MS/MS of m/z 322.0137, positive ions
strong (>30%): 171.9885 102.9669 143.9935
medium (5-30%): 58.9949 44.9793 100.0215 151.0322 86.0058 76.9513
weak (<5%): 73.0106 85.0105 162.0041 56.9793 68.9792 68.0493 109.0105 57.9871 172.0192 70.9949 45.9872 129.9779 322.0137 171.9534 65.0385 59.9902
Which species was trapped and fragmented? [M+H]+
Formula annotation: C13H11N3OS3
What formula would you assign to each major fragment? 171.9885 C6H6NOS2+; 143.9935 C5H6NS2+; 100.0215 C4H6NS+; 58.9949 C2H3S+; 44.9793 CHS+
Hydrogen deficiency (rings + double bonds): 10
Connectivity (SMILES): Cc1csc(SCC(=O)Nc2nc3ccccc3s2)n1
Give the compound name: N-(1,3-benzothiazol-2-yl)-2-[(4-methyl-1,3-thiazol-2-yl)sulfanyl]acetamide
Instrument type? Orbitrap ID-X, MSn scans merged into one pseudo-MS2
CE: stepped or merged NCE 15/20/40/60
